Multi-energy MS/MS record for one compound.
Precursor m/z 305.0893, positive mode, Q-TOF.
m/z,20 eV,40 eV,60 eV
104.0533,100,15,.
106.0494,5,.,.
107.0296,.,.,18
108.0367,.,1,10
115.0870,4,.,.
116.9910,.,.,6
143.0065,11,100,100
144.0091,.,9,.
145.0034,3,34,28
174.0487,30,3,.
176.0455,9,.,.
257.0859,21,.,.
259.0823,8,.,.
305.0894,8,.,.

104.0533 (C4H10NS+) dominates at low energy and 143.0065 (C7H5ClF+) at high energy.
Question: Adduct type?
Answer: [M+H]+
Question: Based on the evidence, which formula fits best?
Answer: C13H18ClFN2OS
Question: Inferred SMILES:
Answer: C(=O)(C(N)CCSC)N(C)Cc1ccc(Cl)c(F)c1
